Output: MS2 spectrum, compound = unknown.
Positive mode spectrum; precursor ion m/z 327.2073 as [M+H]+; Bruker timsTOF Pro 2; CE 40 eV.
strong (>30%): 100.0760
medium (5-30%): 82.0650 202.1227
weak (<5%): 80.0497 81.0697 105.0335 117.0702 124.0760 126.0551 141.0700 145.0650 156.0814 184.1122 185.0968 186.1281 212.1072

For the [M+H]+ case the neutral comes to 327.2073 - 1.0073 = 326.2000 Da.
For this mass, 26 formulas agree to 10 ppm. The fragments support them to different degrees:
C11H28FN6O2P +1.5 ppm, 90%
C20H26N2O2 +1.8 ppm, 98%
C10H24F2N8O2 +3.1 ppm, 91%
C13H23FN8O +6.6 ppm, 90%
Highest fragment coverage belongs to C20H26N2O2, which deviates by +1.8 ppm and has RDBE 9.
Consistent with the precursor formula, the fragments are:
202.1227 C13H16NO+, loss of C7H11NO
184.1122 C13H14N+, loss of C7H13NO2
141.0700 C11H9+, loss of C9H18N2O2
100.0760 C5H10NO+, loss of C15H17NO
82.0650 C5H8N+, loss of C15H19NO2
Fragment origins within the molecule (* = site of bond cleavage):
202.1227 *N1CCCC2OC(c3ccccc3)CC21
The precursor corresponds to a C20H26N2O2 species with structure O=C(NCC1=CCCC1)N1CCCC2OC(c3ccccc3)CC21.
